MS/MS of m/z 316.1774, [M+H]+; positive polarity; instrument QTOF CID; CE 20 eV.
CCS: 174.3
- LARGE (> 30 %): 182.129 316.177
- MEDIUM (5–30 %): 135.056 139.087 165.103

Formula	C16H21N5O2
Fragments	182.129 C9H16N3O+, 165.103 C9H13N2O+, 139.087 C7H11N2O+, 135.056 C7H7N2O+
Smiles	C(=O)(c1n[nH]c2c1CCC2)N1CCCC(c2nnc(C)o2)C1C
Name	(2S,3S)-1-{1H,4H,5H,6H-cyclopenta[c]pyrazole-3-carbonyl}-2-methyl-3-(5-methyl-1,3,4-oxadiazol-2-yl)piperidine
